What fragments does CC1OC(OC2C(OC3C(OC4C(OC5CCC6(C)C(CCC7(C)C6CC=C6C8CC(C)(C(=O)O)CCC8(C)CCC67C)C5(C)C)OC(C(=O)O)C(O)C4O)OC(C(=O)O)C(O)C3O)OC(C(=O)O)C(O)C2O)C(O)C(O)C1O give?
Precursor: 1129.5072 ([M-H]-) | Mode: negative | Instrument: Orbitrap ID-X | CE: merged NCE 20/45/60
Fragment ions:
{"ions": [[339.091, 0.19, "C12H19O11-"], [321.081, 0.40, "C12H17O10-"], [163.061, 0.08, "C6H11O5-"], [133.014, 0.26, "C4H5O5-"], [113.024, 0.71, "C5H5O3-"], [101.024, 0.10, "C4H5O3-"], [99.008, 0.17, "C4H3O3-"], [89.024, 0.13, "C3H5O3-"], [85.029, 0.32, "C4H5O2-"], [72.993, 1.00, "C2HO3-"], [71.013, 0.34, "C3H3O2-"], [59.013, 0.08, "C2H3O2-"]]}
